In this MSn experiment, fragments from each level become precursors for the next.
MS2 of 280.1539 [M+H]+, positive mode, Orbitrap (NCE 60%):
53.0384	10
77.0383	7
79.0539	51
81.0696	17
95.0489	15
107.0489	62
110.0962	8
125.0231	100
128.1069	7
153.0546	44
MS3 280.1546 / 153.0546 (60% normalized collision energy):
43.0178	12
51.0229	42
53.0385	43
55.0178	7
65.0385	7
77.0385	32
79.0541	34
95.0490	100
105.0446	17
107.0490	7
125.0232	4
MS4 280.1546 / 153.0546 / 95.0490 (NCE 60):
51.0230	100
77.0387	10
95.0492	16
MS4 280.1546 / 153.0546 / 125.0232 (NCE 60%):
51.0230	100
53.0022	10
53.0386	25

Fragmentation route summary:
C15H22NO4+, minus C7H13NO gives C8H9O3+, minus C2H2O2 gives C6H7O+
C15H22NO4+, minus C7H13NO gives C8H9O3+, minus C2H4 gives C6H5O3+
{"formula": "C15H21NO4", "smiles": "c1(CN2CCCC3OCCC32)cc(C(=O)O)oc1CC"}
